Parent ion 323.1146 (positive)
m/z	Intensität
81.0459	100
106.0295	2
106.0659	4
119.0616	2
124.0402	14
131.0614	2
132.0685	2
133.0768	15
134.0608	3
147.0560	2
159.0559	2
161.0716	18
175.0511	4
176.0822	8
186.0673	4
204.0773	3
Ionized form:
[M+H]+
What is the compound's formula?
C17H14N4O3
Which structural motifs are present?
amide; nitrile; benzene ring; furan; pyrazole
Proposed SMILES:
N#Cc1cccc(OCc2ccoc2C(=O)NCc2cc[nH]n2)c1
Which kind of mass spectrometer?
Bruker timsTOF Pro 2
Which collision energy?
40 eV
CCS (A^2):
168.2
